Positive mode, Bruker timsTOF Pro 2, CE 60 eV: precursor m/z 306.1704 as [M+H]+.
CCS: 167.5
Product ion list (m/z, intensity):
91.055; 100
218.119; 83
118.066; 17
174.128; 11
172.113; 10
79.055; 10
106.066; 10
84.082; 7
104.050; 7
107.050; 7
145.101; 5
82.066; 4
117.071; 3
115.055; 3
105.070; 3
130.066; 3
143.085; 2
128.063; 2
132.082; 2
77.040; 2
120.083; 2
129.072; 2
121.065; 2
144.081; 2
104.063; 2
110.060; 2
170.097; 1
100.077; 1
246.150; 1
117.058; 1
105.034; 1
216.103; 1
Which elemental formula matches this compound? C17H23NO4. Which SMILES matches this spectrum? CCOC(=O)C1CCCN(C(=O)C(OC)c2ccccc2)C1.
